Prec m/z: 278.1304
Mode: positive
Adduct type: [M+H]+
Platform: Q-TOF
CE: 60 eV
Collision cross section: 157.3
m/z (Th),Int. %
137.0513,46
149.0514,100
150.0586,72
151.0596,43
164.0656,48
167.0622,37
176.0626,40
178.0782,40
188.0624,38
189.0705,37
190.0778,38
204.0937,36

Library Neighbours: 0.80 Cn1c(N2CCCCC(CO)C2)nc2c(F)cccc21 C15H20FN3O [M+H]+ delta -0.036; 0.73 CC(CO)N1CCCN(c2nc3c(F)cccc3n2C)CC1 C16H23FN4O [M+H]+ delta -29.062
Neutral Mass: 277.1227
Formula: C14H16FN3O2
Fragments: 178.0782 C9H9FN3+, 176.0626 C9H7FN3+, 150.0586 C8H7FN2+, 149.0514 C8H6FN2+, 137.0513 C7H6FN2+
Groups: carboxylic acid, benzene ring, piperidine, imidazole, aryl fluoride
Smiles: Cn1c(N2CCCC(C(=O)O)C2)nc2c(F)cccc21
